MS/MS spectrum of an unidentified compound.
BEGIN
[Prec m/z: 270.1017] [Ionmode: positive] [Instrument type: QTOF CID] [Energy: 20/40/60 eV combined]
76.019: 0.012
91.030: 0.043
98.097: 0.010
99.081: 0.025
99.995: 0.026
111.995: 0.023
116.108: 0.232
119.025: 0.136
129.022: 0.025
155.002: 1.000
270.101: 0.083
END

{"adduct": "[M+H]+", "neutral_mass": "269.0931", "precursor_ion": "C12H17ClN3O2+", "fragments": "155.002 C6H4ClN2O+, 119.025 C6H3N2O+, 116.108 C6H14NO+, 91.030 C5H3N2+", "formula": "C12H16ClN3O2", "rdbe": "6", "smiles": "CC1(CO)CCCN1C(=O)Nc1cncc(Cl)c1", "name": "N-(5-chloropyridin-3-yl)-2-(hydroxymethyl)-2-methylpyrrolidine-1-carboxamide"}
